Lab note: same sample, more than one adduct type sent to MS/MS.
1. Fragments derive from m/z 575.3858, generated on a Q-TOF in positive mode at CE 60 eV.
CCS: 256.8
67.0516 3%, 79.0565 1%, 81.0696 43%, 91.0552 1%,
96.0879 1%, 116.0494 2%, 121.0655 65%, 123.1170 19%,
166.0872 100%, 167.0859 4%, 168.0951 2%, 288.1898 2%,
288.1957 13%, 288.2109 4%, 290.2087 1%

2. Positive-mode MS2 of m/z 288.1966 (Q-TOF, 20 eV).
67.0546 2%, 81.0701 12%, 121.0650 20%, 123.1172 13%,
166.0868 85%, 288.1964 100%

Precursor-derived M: 287.1893 from 575.3858 as [2M+H]+, 287.1893 from 288.1966 as [M+H]+.
FORMULA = C18H25NO2
FRAGMENTS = from the [M+H]+ precursor, 166.0868 C9H12NO2+, 123.1172 C9H15+, 121.0650 C8H9O+, 81.0701 C6H9+
SMILES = COc1ccc(CC(=O)NC(C)C2CC3CCC2C3)cc1
